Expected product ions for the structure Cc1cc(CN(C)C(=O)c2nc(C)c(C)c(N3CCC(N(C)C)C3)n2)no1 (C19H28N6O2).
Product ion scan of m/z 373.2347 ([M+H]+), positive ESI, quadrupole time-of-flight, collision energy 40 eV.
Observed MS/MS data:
large, > 30 %: m/z 174.1032; 204.1373; 219.1610; 300.1458; 328.1777; 373.2339
medium, 5–30 %: m/z 134.0716; 148.0874; 157.0772; 174.0664; 176.1194; 177.1180; 189.1139; 191.1302; 203.1296; 205.1092; 217.1088; 288.1462; 302.1610; 345.2037
